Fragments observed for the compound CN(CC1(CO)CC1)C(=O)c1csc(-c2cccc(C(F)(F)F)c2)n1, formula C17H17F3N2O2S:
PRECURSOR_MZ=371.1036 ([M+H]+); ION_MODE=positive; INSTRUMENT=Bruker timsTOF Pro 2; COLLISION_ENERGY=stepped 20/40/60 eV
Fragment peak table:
# m/z | intensidad
184.0375 | 5
208.0037 | 3
228.0098 | 21
256.0051 | 100
269.0367 | 6
274.0157 | 6
287.0470 | 26
353.0936 | 56
371.1051 | 6
